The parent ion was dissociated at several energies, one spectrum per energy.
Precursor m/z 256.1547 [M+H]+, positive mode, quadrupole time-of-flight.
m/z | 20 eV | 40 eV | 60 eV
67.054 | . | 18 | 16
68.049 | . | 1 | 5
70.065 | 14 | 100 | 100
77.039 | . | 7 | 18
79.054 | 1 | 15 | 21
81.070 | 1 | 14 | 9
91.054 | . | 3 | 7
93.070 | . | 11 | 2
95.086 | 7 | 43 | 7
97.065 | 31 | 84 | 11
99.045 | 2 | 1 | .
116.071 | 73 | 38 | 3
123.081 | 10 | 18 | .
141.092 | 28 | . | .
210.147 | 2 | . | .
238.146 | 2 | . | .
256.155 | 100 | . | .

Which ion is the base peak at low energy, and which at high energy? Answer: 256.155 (C13H22NO4+) and 70.065 (C4H8N+), respectively.
Assign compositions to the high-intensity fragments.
141.092 C8H13O2+, 123.081 C8H11O+, 116.071 C5H10NO2+, 97.065 C6H9O+, 95.086 C7H11+, 93.070 C7H9+, 81.070 C6H9+, 79.054 C6H7+
Molecular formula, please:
C13H21NO4
Structure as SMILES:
C(=O)(O)C1CCCN1C(=O)CCC1CCCOC1
